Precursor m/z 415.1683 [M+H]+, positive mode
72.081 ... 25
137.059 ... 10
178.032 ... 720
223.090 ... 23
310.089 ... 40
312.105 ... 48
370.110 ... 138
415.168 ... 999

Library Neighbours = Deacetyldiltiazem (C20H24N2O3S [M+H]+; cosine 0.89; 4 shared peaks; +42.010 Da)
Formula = C22H26N2O4S
Fragments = 370.110 C20H20NO4S+, 312.105 C18H18NO2S+, 178.032 C9H8NOS+
Class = Benzothiazepines
Groups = ester, lactam, methoxy, tertiary amine, thioether, benzene ring
Smiles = COc1ccc(C2Sc3ccccc3N(CCN(C)C)C(=O)C2OC(C)=O)cc1
Name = diltiazem
Instrument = Orbitrap ID-X
Collision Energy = NCE 15%
